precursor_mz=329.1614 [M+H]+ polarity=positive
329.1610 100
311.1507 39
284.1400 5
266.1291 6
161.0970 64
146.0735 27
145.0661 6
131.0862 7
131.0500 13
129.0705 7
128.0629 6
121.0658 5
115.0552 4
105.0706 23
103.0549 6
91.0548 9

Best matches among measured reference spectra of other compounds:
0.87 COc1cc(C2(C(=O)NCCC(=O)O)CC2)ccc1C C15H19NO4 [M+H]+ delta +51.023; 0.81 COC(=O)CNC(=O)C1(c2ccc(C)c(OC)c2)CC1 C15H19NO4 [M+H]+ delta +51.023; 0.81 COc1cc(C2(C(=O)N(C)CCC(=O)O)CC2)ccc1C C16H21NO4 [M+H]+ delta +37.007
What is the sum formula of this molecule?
C17H20N4O3
Output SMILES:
c1c(C2(C(=O)Nc3ccn(CC(N)=O)n3)CC2)ccc(C)c1OC
Structure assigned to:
N-[1-(carbamoylmethyl)-1H-pyrazol-3-yl]-1-(3-methoxy-4-methylphenyl)cyclopropane-1-carboxamide
Which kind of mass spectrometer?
Bruker timsTOF Pro 2
Which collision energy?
20/40/60 eV combined
CCS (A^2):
185.8
